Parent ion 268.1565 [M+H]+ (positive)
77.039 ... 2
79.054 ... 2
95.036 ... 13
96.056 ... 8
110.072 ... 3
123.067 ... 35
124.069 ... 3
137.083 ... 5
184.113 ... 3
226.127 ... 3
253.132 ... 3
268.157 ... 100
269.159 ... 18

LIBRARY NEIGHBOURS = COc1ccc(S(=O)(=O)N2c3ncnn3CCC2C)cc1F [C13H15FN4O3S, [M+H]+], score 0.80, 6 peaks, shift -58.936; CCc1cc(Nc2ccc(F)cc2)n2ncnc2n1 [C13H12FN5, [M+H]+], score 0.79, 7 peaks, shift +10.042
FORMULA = C15H17N5
NEUTRAL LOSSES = CH3 (a methyl radical) to 253.132
GROUPS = aniline nitrogen, benzene ring, pyrimidine
SMILES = CCc1ccc(Nc2cc(CC)nc3ncnn23)cc1
INSTRUMENT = Bruker timsTOF Pro 2
COLLISION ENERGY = 20/40/60 eV combined
CCS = 166.5
